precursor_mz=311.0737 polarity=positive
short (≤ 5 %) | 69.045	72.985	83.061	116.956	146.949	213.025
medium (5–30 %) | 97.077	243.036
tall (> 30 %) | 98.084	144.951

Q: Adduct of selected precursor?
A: [M+H]+
Q: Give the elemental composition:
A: C13H15ClN4OS
Q: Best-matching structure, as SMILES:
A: CN1CCN(C(=O)c2ccc(Cl)s2)CC1c1ncc[nH]1
Q: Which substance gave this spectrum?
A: 4-(5-chlorothiophene-2-carbonyl)-2-(1H-imidazol-2-yl)-1-methylpiperazine
Q: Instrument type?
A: Bruker timsTOF Pro 2
Q: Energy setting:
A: 40 eV
